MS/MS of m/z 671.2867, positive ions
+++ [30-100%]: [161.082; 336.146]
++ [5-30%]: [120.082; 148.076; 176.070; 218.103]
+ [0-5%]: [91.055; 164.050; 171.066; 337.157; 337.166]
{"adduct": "[2M+H]+", "neutral_mass": "335.1382", "formula": "C18H17N5O2", "precursor_ion": "C36H35N10O4+", "fragments": "336.146 C18H18N5O2+, 218.103 C10H12N5O+, 161.082 C8H9N4+", "rdbe": "13", "smiles": "O=C(Cc1ccccc1)NCC(=O)Nc1ccc(-c2nnc[nH]2)cc1", "instrument": "Bruker timsTOF Pro 2", "collision_energy": "stepped 20/40/60 eV", "ccs": "256.3"}
